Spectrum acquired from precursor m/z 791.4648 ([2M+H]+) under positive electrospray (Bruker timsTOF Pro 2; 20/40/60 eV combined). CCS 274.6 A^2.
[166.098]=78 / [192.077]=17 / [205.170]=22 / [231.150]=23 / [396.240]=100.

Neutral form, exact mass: 395.2321. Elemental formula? C22H29N5O2. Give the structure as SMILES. CN(C)C(=O)c1cc(NC(=O)NCC2CCCN(Cc3ccccc3)C2)ccn1.
